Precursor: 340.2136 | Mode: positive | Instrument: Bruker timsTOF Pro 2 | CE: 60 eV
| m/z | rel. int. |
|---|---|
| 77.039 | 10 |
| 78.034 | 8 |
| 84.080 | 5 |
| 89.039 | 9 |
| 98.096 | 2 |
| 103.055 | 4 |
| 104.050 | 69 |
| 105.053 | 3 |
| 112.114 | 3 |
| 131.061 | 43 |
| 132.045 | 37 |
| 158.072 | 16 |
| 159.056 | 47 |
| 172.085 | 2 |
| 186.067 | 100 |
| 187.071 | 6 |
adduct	[M+H]+
neutral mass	339.2059
precursor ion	C19H26N5O+
fragments	186.067 C10H8N3O+, 158.072 C9H8N3+, 132.045 C8H6NO+, 104.050 C7H6N+, 89.039 C7H5+, 84.080 C5H10N+, 78.034 C5H4N+, 77.039 C6H5+
diagnostic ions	84.080 = tetrahydropyridinium (piperidine type), 77.039 = phenyl
formula	C19H25N5O
rdbe	10
groups	amide, tertiary amine, benzene ring, piperidine, pyrrolidine
name	1-[3-methyl-4-(1H-1,2,4-triazol-1-yl)benzoyl]-4-(pyrrolidin-1-yl)piperidine
smiles	Cc1cc(C(=O)N2CCC(N3CCCC3)CC2)ccc1-n1cncn1
